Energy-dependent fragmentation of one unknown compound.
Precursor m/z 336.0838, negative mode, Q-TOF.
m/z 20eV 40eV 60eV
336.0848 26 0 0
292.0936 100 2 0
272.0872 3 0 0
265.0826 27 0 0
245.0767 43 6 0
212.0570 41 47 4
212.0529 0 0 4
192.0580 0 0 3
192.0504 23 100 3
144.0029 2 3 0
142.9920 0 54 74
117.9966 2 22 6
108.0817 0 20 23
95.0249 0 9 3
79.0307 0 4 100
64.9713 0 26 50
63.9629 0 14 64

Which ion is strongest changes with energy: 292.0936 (C11H16F2N3O2S-) at the low end, 79.0307 (C4H3N2-) at the high end.
ADDUCT: [M-H]-
FRAGMENTS: 292.0936 C11H16F2N3O2S-; 245.0767 C10H14FN2O2S-; 212.0570 C7H12F2NO2S-; 192.0504 C7H11FNO2S-; 142.9920 C4H3N2O2S-; 117.9966 C3H4NO2S-; 108.0817 C7H10N-; 79.0307 C4H3N2-
FORMULA: C12H17F2N3O4S
SMILES: CC1CN(S(=O)(=O)c2cnn(CC(=O)O)c2)CC(C)C1(F)F
